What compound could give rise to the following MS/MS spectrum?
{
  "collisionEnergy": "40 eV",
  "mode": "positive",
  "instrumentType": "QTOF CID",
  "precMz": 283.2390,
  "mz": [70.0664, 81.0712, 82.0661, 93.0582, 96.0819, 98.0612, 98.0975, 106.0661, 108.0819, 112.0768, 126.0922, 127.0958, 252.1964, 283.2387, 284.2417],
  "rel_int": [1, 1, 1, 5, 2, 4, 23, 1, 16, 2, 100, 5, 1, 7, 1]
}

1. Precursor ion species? [M+H]+
2. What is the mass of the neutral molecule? 282.2307
3. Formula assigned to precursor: C16H31N2O2+
4. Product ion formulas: 126.0922 C7H12NO+; 108.0819 C7H10N+; 98.0975 C6H12N+
5. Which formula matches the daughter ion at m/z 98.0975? C6H12N+
6. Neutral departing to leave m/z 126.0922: C9H19NO
7. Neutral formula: C16H30N2O2
8. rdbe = 3
9. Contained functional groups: amide, tertiary amine, piperidine
10. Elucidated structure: CN1CCC(C(=O)NCC2CCOC2C(C)(C)C)CC1
